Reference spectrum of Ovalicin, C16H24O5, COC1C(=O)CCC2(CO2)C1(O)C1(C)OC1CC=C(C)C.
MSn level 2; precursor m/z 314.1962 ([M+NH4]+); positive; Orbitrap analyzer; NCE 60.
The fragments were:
41.0385	108
43.0178	402
45.0334	130
53.0384	454
55.0177	251
55.0541	344
65.0384	155
67.0540	999
69.0697	217
71.0489	91
79.0541	151
81.0333	354
81.0696	241
83.0489	84
91.0539	190
95.0489	500
105.0696	146
107.0853	88
109.0645	82
123.0440	187
